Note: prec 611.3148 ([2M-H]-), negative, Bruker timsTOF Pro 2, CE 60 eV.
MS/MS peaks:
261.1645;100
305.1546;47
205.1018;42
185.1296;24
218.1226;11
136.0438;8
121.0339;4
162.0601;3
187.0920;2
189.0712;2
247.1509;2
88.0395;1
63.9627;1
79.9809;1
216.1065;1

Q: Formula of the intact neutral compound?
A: C13H26N2O4S
Q: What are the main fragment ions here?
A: 261.1645 C12H25N2O2S-, 218.1226 C10H20NO2S-, 205.1018 C8H17N2O2S-, 185.1296 C9H17N2O2-, 136.0438 C4H10NO2S-
Q: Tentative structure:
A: CCCCS(=O)(=O)N1CCCC(N(C)CC(=O)O)CC1
